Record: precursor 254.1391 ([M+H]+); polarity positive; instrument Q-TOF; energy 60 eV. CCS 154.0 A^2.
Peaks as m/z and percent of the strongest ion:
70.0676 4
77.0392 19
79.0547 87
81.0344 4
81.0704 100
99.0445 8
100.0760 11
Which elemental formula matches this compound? C13H19NO4. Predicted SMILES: O=C(NC1(C(=O)O)CCOCC1)C1CC=CCC1. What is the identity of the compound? 4-(cyclohex-3-ene-1-amido)oxane-4-carboxylic acid.
